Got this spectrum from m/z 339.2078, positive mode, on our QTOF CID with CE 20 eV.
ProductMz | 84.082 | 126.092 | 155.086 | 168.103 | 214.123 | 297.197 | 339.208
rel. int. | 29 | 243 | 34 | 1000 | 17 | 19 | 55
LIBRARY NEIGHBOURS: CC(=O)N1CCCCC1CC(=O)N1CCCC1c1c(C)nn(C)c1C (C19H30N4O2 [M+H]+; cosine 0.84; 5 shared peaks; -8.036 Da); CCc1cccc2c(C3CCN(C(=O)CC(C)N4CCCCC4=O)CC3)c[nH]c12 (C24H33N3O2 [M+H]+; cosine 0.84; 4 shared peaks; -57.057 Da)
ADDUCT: [M+H]+
CANDIDATE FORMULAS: C15H32Cl2N4 (+0.4 ppm), C12H28FN6O2P (+2.9 ppm), C21H26N2O2 (+3.2 ppm), C14H23FN8O (+7.8 ppm), C11H30N8S2 (-8.8 ppm); 28 CHNOPSFCl formulas within 10 ppm
FORMULA: C21H26N2O2
PRECURSOR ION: C21H27N2O2+
NAME: 2-(1-acetylpiperidin-2-yl)-N-[2-(naphthalen-1-yl)ethyl]acetamide
SMILES: CC(=O)N1CCCCC1CC(=O)NCCc1cccc2ccccc12
